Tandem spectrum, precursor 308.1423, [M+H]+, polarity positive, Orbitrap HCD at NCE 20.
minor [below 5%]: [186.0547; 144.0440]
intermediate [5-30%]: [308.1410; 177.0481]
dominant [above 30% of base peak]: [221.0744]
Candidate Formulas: C15H21N3O2S (-1.4 ppm), C10H21F4N3OS (+2.9 ppm), C16H22NO3P (+4.2 ppm); 15 CHNOPSFCl formulas within 5 ppm
Formula: C15H21N3O2S
Fragments: 221.0744 C11H13N2OS+; 177.0481 C9H9N2S+; 144.0440 C9H6NO+
Smiles: CCCC(=O)NC(=S)Nc1ccccc1N1CCOCC1
Name: N-butyryl-N'-(2-morpholin-4-ylphenyl)thiourea
